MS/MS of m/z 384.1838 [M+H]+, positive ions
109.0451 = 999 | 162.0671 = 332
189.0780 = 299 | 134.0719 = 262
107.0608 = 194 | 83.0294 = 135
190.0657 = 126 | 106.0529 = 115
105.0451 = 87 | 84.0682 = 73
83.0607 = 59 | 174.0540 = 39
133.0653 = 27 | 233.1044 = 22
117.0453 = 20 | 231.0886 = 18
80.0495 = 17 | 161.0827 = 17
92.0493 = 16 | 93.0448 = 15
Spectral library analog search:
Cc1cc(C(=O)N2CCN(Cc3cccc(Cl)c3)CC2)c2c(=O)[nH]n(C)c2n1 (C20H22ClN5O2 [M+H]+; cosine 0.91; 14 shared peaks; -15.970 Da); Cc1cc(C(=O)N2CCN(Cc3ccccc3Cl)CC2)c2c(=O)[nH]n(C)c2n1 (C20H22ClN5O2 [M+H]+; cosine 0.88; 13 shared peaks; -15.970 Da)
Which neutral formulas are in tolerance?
C19H29NO5S (-0.3 ppm), C20H22FN5O2 (+2.0 ppm), C17H26ClF4N3 (+3.6 ppm), C17H32ClFNO3P (-7.1 ppm), C14H26F5NO5 (+8.9 ppm); 63 CHNOPSFCl formulas within 10 ppm
Write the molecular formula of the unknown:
C20H22FN5O2
Exercise: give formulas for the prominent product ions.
190.0657 C11H9FNO+, 109.0451 C7H6F+, 107.0608 C6H7N2+, 105.0451 C6H5N2+, 84.0682 C4H8N2+
Best-matching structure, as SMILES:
Cc1cc(C(=O)N2CCN(Cc3cccc(F)c3)CC2)c2c(=O)[nH]n(C)c2n1
Instrument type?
Bruker timsTOF Pro 2
Collision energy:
60 eV
Collision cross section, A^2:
189.9
